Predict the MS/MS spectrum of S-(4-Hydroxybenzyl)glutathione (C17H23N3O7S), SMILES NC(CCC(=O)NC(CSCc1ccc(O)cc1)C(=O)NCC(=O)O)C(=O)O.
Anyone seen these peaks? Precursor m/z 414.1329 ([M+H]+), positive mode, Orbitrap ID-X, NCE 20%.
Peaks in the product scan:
intense [above 30% of base peak]: 179.0484 / 308.0910
moderate [5-30%]: 107.0490 / 162.0218 / 182.0634 / 233.0590 / 285.0904
faint [below 5%]: 76.0215 / 339.1003 / 414.1326
